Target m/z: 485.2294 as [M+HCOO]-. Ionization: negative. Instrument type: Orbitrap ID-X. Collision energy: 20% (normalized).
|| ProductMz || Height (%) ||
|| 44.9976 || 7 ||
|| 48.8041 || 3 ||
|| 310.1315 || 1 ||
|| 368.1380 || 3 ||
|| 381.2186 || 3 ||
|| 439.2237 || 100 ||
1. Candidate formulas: C25H32N2O5 (+0.2 ppm), C23H34F2N2O2S (+0.7 ppm), C25H38ClFOS (-0.9 ppm); 49 CHNOPSFCl formulas within 5 ppm
2. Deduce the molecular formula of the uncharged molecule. C25H32N2O5
3. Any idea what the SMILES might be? C(=O)(COc1cccc(OC)c1)Nc1ccc2c(c1)N(CCC(C)C)C(=O)C(C)(C)CO2
